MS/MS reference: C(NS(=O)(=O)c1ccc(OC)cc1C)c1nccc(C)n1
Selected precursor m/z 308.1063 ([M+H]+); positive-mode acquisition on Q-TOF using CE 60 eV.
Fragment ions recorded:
s [>30%]	77.0394	78.0472	91.0548	121.0656
m [5-30%]	65.0392	95.0609	106.0422	109.0657	137.0603
w [<5%]	80.0503	93.0450	94.0429	105.0341	107.0610	123.0794	166.0340
